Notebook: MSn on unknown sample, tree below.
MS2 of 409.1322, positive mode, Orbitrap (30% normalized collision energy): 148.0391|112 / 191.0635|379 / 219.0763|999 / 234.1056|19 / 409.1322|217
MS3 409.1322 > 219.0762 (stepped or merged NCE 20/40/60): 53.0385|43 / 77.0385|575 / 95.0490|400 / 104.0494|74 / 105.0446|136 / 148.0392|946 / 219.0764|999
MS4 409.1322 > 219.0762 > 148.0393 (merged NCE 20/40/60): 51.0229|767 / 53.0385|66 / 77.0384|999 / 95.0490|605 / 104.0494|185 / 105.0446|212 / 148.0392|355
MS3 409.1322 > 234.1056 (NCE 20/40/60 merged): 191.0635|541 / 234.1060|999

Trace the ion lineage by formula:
C21H21N4O3S+ -(C10H10N2S)-> C11H11N2O3+ -(C3H5NO)-> C8H6NO2+
C21H21N4O3S+ -(C9H5NO3)-> C12H16N3S+
Note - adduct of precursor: [M+H]+
Chemical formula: C21H20N4O3S
Can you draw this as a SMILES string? O=C(Cn1c(=O)oc2ccccc21)NCCn1nc(-c2cccs2)cc1C1CC1
